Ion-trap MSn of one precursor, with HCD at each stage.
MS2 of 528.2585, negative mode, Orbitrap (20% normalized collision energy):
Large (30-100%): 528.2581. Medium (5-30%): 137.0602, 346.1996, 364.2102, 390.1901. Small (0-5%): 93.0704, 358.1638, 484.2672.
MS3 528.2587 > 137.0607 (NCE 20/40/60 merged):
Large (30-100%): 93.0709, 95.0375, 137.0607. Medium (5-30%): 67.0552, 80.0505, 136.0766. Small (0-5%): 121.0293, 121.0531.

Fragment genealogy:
C29H38NO8- -(C21H29NO6)-> C8H9O2-
Question: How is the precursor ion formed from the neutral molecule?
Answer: [M-H]-
Question: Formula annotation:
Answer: C29H39NO8
Question: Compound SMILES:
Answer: C1C2=C(C(=O)N1C(CCC(=O)O)C(=O)O)C1(C)CCCC(C)(C)C1C(OC(=O)C=CC=CC=CC)C2OC
